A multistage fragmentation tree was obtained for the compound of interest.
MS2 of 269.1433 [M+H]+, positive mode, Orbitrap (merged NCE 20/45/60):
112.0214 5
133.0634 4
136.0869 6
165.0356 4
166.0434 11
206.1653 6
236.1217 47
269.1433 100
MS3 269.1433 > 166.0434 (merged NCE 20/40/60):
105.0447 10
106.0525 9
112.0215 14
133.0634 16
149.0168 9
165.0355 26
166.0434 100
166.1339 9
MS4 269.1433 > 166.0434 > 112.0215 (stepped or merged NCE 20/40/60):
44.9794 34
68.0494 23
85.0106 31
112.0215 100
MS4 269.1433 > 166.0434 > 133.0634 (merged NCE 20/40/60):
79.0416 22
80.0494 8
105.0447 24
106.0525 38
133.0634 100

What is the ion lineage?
C12H21N4OS+ -(C5H13NO)-> C7H8N3S+ -(C2H2N2)-> C5H6NS+
C12H21N4OS+ -(C5H13NO)-> C7H8N3S+ -(HS)-> C7H7N3+
Formula: C12H20N4OS
Smiles: CC(C)CCNc1ncnc2c1S(=N)(=O)CCC2
